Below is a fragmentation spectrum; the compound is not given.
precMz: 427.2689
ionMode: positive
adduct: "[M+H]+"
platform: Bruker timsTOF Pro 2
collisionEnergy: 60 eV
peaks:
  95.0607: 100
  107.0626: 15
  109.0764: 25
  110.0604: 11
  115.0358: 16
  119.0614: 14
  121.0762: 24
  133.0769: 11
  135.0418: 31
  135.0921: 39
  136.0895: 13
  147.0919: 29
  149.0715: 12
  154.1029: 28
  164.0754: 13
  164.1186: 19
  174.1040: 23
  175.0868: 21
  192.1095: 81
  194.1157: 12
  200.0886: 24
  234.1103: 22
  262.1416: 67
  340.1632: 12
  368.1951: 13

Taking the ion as [M+H]+, the neutral mass is 427.2689 - 1.0073 = 426.2616 Da.
There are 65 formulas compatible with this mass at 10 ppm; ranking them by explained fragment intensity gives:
C22H33F3N4O +2.3 ppm, 76%
C17H31FN10O2 +0.2 ppm, 74%
C18H35N8O2P -1.0 ppm, 72%
C20H30N10O +2.9 ppm, 72%
Both C22H33F3N4O and C17H31FN10O2 account for the product ions equally. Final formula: C22H33F3N4O (+2.3 ppm, RDBE 7).
Observed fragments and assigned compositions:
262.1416 C13H19F3NO+, loss of C9H15N3
200.0886 C10H12F2NO+, loss of C12H22FN3
154.1029 C9H13FN+, loss of C13H21F2N3O
147.0919 C9H11N2+, loss of C13H23F3N2O
135.0921 C8H11N2+, loss of C14H23F3N2O
135.0418 C6H6F3+, loss of C16H28N4O
121.0762 C7H9N2+, loss of C15H25F3N2O
109.0764 C6H9N2+, loss of C16H25F3N2O
95.0607 C5H7N2+, loss of C17H27F3N2O
Fragmentation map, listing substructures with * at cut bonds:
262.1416 *CCC(*)C(=O)N1CCC(C(F)(F)F)C2(CCC2)C1
135.0418 *C(C(F)(F)F)C1(*)CCC1
109.0764 *CC(*)c1cnn(C)c1
95.0607 *C(*)c1cnn(C)c1
Formula C22H33F3N4O - structure CC(C)N1CCC(C(=O)N2CCC(C(F)(F)F)C3(CCC3)C2)C(c2cnn(C)c2)C1.
Stereochemistry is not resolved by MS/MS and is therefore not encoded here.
